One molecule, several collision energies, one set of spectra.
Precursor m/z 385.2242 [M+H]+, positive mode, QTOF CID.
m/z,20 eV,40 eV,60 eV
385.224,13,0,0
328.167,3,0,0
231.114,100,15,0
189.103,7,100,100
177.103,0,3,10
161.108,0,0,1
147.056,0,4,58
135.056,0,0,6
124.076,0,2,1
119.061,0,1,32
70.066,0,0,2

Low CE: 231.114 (C13H15N2O2+) most intense. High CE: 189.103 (C11H13N2O+) most intense.
Q: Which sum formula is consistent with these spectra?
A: C21H28N4O3
Q: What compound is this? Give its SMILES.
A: CCCn1c(=O)n(CCC(=O)N2CCCC2C(=O)NC2CC2)c2ccccc21
Q: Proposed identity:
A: N-cyclopropyl-1-[3-(2-oxo-3-propyl-2,3-dihydro-1H-1,3-benzodiazol-1-yl)propanoyl]pyrrolidine-2-carboxamide
